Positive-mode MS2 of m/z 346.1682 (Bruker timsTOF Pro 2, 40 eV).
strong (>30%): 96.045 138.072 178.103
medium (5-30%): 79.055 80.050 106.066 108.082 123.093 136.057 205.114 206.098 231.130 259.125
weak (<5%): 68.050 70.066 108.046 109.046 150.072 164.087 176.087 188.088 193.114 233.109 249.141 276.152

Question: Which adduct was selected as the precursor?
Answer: [M+H]+
Question: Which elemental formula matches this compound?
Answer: C17H20FN5O2
Question: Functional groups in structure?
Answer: amide, lactam, benzene ring, aryl fluoride
Question: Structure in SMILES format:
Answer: CC(=O)NCc1cn(C2CCCN(c3ccc(F)cc3C)C2=O)nn1
